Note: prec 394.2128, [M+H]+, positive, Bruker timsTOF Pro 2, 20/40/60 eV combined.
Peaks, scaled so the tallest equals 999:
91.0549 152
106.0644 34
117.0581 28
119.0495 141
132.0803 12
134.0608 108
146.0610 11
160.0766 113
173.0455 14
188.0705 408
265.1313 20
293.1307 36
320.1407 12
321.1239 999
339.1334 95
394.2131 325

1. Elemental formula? C23H27N3O3
2. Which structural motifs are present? amide, lactam, benzene ring
3. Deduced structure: CCC(C)NC(=O)c1cccc(CNC(=O)c2ccc3c(c2)NC(=O)C3(C)C)c1
